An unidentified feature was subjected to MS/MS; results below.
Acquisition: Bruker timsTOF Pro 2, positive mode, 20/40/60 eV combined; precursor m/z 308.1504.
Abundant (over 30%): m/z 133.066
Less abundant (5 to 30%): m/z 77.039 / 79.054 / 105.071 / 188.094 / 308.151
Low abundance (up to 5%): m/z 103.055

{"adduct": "[M+H]+", "neutral_mass": "307.1433", "precursor_ion": "C17H18N5O+", "fragments": "188.094 C9H10N5+, 133.066 C9H9O+, 105.071 C8H9+, 103.055 C8H7+, 79.054 C6H7+, 77.039 C6H5+", "formula": "C17H17N5O", "rdbe": "12", "smiles": "c1c(CNc2ncnc3c2ncn3C2CC2)ccc2c1CCO2", "name": "9-cyclopropyl-N-[(2,3-dihydro-1-benzofuran-5-yl)methyl]-9H-purin-6-amine"}
